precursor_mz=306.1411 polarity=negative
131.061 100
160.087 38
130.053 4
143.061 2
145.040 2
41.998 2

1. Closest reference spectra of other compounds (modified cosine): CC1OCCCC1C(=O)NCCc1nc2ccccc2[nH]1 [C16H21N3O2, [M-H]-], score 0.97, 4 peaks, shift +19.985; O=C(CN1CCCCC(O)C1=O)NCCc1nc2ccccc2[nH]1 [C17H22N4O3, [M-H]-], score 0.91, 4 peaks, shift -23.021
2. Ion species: [M-H]-
3. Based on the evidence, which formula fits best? C16H19F2N3O
4. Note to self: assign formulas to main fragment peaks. 160.087 C9H10N3-; 131.061 C8H7N2-; 130.053 C8H6N2-
5. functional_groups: amide, benzene ring, imidazole
6. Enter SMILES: c1ccc2nc(CCNC(=O)C3CCCC(F)(F)C3)[nH]c2c1
7. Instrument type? Orbitrap ID-X
8. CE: 60% (normalized)
